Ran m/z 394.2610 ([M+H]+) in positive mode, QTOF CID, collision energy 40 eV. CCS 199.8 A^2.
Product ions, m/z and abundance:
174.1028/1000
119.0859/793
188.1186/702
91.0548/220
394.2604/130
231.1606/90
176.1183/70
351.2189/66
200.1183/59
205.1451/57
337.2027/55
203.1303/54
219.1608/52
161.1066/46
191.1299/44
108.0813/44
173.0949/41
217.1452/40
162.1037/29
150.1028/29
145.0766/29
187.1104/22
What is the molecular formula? C23H31N5O
Annotated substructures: amide, tertiary amine, aniline nitrogen, benzene ring, pyrrolidine, pyrimidine
Which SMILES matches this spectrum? CN1CC(c2ccnc(N(C)C)n2)C2(C1)CN(C(=O)C(C)(C)c1ccccc1)C2
